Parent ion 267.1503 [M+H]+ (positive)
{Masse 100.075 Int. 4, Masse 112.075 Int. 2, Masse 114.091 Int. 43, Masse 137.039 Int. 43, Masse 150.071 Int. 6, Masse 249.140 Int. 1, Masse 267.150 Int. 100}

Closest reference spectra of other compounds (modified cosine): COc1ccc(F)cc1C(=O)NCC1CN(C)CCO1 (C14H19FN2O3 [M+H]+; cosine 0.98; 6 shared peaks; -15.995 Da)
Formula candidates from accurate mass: C14H19FN2O2 (-0.1 ppm), C15H23O2P (-2.0 ppm), C16H23ClO (-2.7 ppm), C9H20ClFN6 (+3.1 ppm), C17H18N2O (+4.2 ppm); 7 CHNOPSFCl formulas within 5 ppm
Based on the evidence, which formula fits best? C14H19FN2O2
Which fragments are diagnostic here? 100.075 = methylene-morpholinium
Resolved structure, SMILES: Cc1cc(C(=O)NCC2CN(C)CCO2)ccc1F
Which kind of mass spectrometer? Orbitrap ID-X
CE: NCE 20
